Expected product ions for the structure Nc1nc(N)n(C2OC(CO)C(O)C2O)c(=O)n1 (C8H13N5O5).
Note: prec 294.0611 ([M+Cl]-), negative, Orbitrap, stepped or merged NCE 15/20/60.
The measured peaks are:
Product m/z   INTENSITY
=======================
    41.0141           4
    41.9981           3
    83.0358          36
   126.0416          33
   258.0833         100
